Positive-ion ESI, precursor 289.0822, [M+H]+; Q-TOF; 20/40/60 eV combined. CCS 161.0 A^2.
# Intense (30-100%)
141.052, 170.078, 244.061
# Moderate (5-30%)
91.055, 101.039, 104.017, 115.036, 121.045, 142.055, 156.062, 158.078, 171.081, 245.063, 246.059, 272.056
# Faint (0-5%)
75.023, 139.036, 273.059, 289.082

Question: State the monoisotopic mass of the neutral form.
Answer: 288.0744
Question: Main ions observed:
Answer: 272.056 C12H12F2NO2S+; 244.061 C11H12F2NOS+; 170.078 C9H10F2N+; 141.052 C8H7F2+; 121.045 C8H6F+; 115.036 C6H5F2+; 104.017 C3H6NOS+; 101.039 C8H5+
Question: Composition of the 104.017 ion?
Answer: C3H6NOS+
Question: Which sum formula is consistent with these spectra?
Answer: C12H14F2N2O2S
Question: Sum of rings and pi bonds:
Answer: 6
Question: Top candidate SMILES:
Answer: Fc1c(F)cccc1CCNC(=O)CSCC(N)=O
